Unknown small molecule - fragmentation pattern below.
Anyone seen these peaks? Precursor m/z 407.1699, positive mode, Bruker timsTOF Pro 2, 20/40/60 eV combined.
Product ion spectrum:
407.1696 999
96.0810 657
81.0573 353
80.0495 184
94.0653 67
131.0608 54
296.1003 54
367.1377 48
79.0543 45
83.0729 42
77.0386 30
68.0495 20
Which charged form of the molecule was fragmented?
[M+H]+
What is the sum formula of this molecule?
C20H21F3N4O2
Output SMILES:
C#CCCN(C)CC(=O)N1CCC(c2nc(-c3ccccc3)no2)(C(F)(F)F)C1
